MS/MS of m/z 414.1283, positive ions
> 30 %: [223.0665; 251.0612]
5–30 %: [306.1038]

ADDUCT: [M+H]+
NEUTRAL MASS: 413.1209
CANDIDATE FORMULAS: C21H20FN3O3S (+0.2 ppm), C10H25F2N5O6S2 (-1.0 ppm), C12H23N5O9S (-1.5 ppm), C15H26Cl2FN5OS (-2.2 ppm), C13H24F4NO7P (-3.9 ppm); 90 CHNOPSFCl formulas within 5 ppm
FORMULA: C21H20FN3O3S
PRECURSOR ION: C21H21FN3O3S+
SMILES: COC(=O)C(CCSC)NC(=O)c1cc(-c2ccccn2)nc2cc(F)ccc12
INSTRUMENT: Orbitrap ID-X
COLLISION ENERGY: NCE 45%
